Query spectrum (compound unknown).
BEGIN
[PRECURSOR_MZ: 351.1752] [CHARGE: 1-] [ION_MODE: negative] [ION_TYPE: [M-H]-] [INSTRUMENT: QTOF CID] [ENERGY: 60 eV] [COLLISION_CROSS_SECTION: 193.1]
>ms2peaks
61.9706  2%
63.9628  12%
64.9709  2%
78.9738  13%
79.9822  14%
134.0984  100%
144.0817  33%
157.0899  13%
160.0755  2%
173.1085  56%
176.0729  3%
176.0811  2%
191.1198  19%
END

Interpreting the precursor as [M-H]- gives M = 351.1752 + 1.0073, i.e. 352.1825 Da.
Tolerance 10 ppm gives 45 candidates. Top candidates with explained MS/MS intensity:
C8H24ClF3N10 -0.4 ppm, 87%
C18H28N2O3S +1.2 ppm, 99%
C18H26ClFN4 -1.5 ppm, 93%
C19H21FN6 +3.7 ppm, 83%
C18H25FN2O4 +7.5 ppm, 84%
m/z 63.9628 cannot arise from C18H26ClFN4, but from C18H28N2O3S it is readily O2S-.
Of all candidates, C18H28N2O3S explains the product ions best (+1.2 ppm, RDBE 6).
Annotated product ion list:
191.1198 C11H15N2O-, loss of C7H12O2S
173.1085 C11H13N2-, loss of C7H14O3S
157.0899 C11H11N-, loss of C7H16NO3S
144.0817 C10H10N-, loss of C8H17NO3S
134.0984 C9H12N-, loss of C9H15NO3S
79.9822 H2NO2S-, loss of C18H25NO
78.9738 HNO2S-, loss of C18H26NO
63.9628 O2S-, loss of C18H27N2O
Fragment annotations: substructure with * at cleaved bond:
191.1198 *NCC(=O)Nc1c(C)cc(C)cc1C
134.0984 *Nc1c(C)cc(C)cc1C
79.9822 *NS(*)(=O)=O
78.9738 *NS(*)(=O)=O
Hit: 2-(cyclohexylmethanesulfonamido)-N-(2,4,6-trimethylphenyl)acetamide, C18H28N2O3S, Cc1cc(C)c(NC(=O)CNS(=O)(=O)CC2CCCCC2)c(C)c1
